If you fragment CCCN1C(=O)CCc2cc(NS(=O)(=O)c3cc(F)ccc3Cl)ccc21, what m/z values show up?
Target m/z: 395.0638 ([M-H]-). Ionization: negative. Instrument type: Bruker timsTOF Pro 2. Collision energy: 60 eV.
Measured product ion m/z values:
128.9917 283
159.0552 47
160.0644 999
192.9533 151
203.1180 93
223.0684 524
251.0621 136
288.0463 80
CCS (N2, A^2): 190.1
